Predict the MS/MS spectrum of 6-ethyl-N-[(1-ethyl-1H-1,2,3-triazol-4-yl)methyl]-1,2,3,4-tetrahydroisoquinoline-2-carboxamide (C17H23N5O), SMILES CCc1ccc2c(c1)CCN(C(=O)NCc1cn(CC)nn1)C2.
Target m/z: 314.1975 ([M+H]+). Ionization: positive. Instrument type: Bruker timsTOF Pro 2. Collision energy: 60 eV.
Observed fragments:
Large (>30%): 142.066 / 115.055 / 105.071 / 130.073 / 117.071
Medium (5-30%): 159.068 / 91.055 / 160.076 / 133.102 / 129.070 / 133.089
